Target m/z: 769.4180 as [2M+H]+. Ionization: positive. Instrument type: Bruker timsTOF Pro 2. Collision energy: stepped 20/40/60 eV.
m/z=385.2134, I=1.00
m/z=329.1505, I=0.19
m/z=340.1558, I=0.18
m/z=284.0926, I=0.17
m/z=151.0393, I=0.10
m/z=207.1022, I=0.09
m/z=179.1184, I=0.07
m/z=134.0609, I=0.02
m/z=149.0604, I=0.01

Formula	C22H28N2O4
Fragments	385.2134 C22H29N2O4+, 340.1558 C20H22NO4+, 329.1505 C18H21N2O4+, 284.0926 C16H14NO4+, 151.0393 C8H7O3+
Name	N-ethyl-3-[4-methoxy-2-(2-methylpropoxy)benzamido]-4-methylbenzamide
Smiles	c1cc(C(=O)Nc2cc(C(=O)NCC)ccc2C)c(OCC(C)C)cc1OC
